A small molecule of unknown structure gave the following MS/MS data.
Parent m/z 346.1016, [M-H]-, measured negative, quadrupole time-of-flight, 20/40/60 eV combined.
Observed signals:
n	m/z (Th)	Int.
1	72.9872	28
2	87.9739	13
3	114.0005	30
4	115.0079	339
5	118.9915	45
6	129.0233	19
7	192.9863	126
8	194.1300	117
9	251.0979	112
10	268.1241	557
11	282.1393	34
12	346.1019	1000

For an [M-H]- ion, the uncharged species has mass 346.1016 + 1.0073 = 347.1089 Da.
Against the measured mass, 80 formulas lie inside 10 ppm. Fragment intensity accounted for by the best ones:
C12H21N5O3S2 +0.8 ppm, 100%
C9H19F2N5O5S +4.0 ppm, 100%
C17H18FN3O2S -4.3 ppm, 100%
Equal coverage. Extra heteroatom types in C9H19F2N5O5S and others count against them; C12H21N5O3S2 stands (+0.8 ppm, RDBE 5).
Fragment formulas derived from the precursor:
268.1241 C11H18N5OS-, loss of CH2O2S
251.0979 C11H15N4OS-, loss of CH5NO2S
192.9863 C3H5N4O2S2-, loss of C9H15NO
115.0079 C2H3N4S-, loss of C10H17NO3S
Interpreted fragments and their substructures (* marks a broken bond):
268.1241 *Nc1nnc(NC(=O)C2CCCCCCC2N)s1
251.0979 *c1nnc(NC(=O)C2CCCCCCC2N)s1
192.9863 *Nc1nnc(NS(C)(=O)=O)s1
115.0079 *Nc1nnc(N*)s1
The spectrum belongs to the C12H21N5O3S2 compound CS(=O)(=O)Nc1nnc(NC(=O)C2CCCCCCC2N)s1.
